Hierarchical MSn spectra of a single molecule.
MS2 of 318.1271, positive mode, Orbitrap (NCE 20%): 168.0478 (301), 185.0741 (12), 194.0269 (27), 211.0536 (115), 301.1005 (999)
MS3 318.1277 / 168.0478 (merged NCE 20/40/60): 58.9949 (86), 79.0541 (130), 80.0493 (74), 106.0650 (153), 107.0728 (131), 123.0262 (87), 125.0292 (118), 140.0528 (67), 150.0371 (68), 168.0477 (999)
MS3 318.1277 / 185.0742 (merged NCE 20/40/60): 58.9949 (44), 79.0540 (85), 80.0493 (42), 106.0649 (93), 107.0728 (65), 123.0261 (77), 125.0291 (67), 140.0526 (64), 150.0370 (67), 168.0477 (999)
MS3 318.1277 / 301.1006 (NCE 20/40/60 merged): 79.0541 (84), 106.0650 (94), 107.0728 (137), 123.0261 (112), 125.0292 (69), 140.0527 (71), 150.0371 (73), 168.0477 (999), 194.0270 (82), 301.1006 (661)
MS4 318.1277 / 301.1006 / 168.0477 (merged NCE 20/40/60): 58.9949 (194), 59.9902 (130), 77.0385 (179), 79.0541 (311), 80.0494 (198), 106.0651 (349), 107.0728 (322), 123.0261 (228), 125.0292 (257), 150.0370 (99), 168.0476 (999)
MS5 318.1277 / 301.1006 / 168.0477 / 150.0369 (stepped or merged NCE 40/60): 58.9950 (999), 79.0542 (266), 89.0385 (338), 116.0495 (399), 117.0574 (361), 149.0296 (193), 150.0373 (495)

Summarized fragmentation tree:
C16H20N3O2S+, minus C8H10N2O gives C8H10NOS+
C16H20N3O2S+, minus C8H7NO gives C8H13N2OS+
C16H20N3O2S+, minus H3N gives C16H17N2O2S+, minus C8H7NO gives C8H10NOS+, minus H2O gives C8H8NS+
adduct	[M+H]+
formula	C16H19N3O2S
smiles	Cc1ccc(NC(=O)Nc2sc(C)c(CC)c2C(N)=O)cc1
